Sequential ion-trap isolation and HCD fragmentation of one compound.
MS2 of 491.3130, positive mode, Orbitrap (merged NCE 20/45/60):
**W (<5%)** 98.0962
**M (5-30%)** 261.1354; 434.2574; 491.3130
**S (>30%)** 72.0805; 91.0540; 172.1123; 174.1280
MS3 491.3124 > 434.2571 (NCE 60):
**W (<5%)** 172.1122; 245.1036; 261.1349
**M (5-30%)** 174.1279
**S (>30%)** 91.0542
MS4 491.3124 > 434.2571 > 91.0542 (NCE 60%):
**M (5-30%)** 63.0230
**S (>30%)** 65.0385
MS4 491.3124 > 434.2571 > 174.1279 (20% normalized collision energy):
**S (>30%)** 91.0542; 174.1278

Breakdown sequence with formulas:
C28H39N6O2+ -(C3H7N)-> C25H32N5O2+ -(C18H25N5O2)-> C7H7+
C28H39N6O2+ -(C3H7N)-> C25H32N5O2+ -(C13H16N4O2)-> C12H16N+
Ionized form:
[M+H]+
Assigned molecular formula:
C28H38N6O2
Compound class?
Organoheterocyclic compounds > Piperidines > Benzylpiperidines
Q: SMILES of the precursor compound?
C1(Nc2nc(N3CCCN(C)CC3)nc3cc(OC)c(OC)cc23)CCN(Cc2ccccc2)CC1
